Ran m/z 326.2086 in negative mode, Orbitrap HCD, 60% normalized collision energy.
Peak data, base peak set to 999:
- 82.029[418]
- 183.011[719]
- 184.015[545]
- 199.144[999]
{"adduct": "[M-H]-", "candidate_formulas": "C16H29N3O4 (+0.2 ppm), C17H25N7 (-3.9 ppm), C17H30FN3S (+4.4 ppm); 10 CHNOPSFCl formulas within 5 ppm", "formula": "C16H29N3O4", "fragments": "199.144 C10H19N2O2-; 82.029 C4H4NO-", "smiles": "CC(C)CC(C(=O)O)N1CCN(C(=O)CN2CCOCC2)CC1"}
